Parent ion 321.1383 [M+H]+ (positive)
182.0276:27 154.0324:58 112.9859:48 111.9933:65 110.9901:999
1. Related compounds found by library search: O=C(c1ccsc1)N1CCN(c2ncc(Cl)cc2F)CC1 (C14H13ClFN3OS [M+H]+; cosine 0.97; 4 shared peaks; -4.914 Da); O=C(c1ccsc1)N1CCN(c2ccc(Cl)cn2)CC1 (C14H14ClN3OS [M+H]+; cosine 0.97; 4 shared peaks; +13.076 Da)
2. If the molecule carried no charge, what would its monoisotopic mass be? 320.1307
3. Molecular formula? C15H20N4O2S
4. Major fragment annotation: 154.0324 C7H8NOS+; 110.9901 C5H3OS+
5. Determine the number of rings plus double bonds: 8
6. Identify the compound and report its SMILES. CN(CC(=O)Nc1cc(C(C)(C)C)n[nH]1)C(=O)c1cccs1
7. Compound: N-(3-tert-butyl-1H-pyrazol-5-yl)-2-[N-methyl-1-(thiophen-2-yl)formamido]acetamide
8. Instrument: Bruker timsTOF Pro 2
9. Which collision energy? 40 eV
10. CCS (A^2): 181.2
